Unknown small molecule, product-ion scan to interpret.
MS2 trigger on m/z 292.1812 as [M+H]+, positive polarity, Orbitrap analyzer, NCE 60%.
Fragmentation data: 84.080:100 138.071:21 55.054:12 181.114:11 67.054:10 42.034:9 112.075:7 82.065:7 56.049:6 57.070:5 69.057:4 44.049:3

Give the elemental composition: C16H22FN3O. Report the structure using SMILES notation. CC1(C(=O)N2CCN(c3ccccc3F)CC2)CCNC1.
